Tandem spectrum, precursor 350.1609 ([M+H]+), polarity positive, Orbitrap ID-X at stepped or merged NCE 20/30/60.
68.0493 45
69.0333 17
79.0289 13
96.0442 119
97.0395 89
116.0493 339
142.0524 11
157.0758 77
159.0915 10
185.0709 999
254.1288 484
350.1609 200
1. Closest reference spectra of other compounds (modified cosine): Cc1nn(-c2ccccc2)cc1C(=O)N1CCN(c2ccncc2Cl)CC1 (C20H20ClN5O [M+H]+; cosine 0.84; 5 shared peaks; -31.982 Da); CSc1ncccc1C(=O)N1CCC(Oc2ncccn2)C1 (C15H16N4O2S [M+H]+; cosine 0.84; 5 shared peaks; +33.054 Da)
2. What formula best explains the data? C19H19N5O2
3. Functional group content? amide, benzene ring, pyrrolidine, pyrazole, pyrimidine
4. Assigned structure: Cn1nc(-c2ccccc2)cc1C(=O)N1CCC(Oc2ccncn2)C1
